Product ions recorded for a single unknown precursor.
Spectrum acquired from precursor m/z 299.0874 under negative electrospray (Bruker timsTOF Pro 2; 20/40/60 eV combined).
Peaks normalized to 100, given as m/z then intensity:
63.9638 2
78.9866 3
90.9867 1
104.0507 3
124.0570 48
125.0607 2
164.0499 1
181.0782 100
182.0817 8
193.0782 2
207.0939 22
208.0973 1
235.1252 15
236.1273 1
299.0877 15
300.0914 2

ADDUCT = [M-H]-
FORMULA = C13H17FN2O3S
NAME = 2-(1,1-dioxo-1lambda6-thiomorpholin-4-yl)-N-(3-fluoro-4-methylphenyl)acetamide
SMILES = Cc1ccc(NC(=O)CN2CCS(=O)(=O)CC2)cc1F
